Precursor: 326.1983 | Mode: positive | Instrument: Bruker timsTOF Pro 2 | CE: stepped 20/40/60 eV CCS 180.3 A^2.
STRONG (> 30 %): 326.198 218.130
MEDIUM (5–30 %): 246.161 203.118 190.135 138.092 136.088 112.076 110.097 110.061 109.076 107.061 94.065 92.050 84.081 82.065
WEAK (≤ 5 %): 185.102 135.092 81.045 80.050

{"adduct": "[M+H]+", "formula": "C18H23N5O", "fragments": "218.130 C12H16N3O+, 138.092 C8H12NO+, 110.061 C6H8NO+, 109.076 C6H9N2+, 107.061 C6H7N2+", "smiles": "Cc1ccc(NC(=O)C2CCN(C(C)c3ncccn3)CC2)nc1"}
